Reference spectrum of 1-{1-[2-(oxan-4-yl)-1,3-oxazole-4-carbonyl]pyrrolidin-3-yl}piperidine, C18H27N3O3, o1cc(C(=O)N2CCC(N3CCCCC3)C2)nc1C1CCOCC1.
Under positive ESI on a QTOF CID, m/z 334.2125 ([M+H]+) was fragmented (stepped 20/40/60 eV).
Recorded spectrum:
94.0659 3
96.0819 2
106.0660 2
122.0613 3
126.1165 4
138.1289 3
150.0561 5
152.0718 4
180.0669 34
198.0776 3
223.1086 4
249.1244 27
288.1718 2
306.1824 17
334.2143 100
CCS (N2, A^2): 183.2
